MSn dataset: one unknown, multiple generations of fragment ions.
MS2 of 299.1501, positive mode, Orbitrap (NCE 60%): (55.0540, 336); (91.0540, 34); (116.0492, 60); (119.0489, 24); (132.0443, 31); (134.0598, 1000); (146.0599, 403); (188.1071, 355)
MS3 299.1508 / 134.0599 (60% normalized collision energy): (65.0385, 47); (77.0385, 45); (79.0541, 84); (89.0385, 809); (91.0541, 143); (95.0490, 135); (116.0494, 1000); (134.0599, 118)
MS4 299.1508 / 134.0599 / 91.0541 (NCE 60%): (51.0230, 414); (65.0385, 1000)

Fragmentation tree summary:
C16H19N4O2+, minus C8H11N3O gives C8H8NO+, minus CHNO gives C7H7+
Question: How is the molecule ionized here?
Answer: [M+H]+
Question: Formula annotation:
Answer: C16H18N4O2
Question: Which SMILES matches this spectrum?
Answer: CC(C)C(C(=O)Nc1cn[nH]c1)N1Cc2ccccc2C1=O
